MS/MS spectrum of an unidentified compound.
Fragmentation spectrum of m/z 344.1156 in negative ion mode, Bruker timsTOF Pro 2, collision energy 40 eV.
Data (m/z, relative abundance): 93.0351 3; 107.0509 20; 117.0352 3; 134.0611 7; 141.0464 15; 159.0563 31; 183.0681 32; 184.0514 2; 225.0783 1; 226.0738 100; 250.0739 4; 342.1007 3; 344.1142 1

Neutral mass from [M-H]-: 344.1156 + 1.0073 = 345.1229 Da.
Entry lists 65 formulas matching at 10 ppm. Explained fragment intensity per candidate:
C19H15N5O2 +0.9 ppm, 100%
C14H18F3N5S -1.8 ppm, 100%
C14H16ClN9 +3.4 ppm, 100%
The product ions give C19H15N5O2 and C14H16ClN9 the same support; formula: C19H15N5O2 (+0.9 ppm, RDBE 15).
Observed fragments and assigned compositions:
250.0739 C13H8N5O-, loss of C6H6O
226.0738 C11H8N5O-, loss of C8H6O
183.0681 C10H7N4-, loss of C9H7NO2
134.0611 C8H8NO-, loss of C11H6N4O
117.0352 C8H5O-, loss of C11H9N5O
107.0509 C7H7O-, loss of C12H7N5O
Final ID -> O=c1[nH]c(NC2COc3ccccc32)nc2c1cnn2-c1ccccc1 | C19H15N5O2
